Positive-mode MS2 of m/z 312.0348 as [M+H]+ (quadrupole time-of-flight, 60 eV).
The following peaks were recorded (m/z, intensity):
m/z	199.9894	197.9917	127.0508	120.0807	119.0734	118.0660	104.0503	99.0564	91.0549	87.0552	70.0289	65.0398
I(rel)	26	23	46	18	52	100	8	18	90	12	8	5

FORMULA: C12H14BrN3O2
SMILES: Cc1ccc(NCC(=O)N2CCNC2=O)c(Br)c1
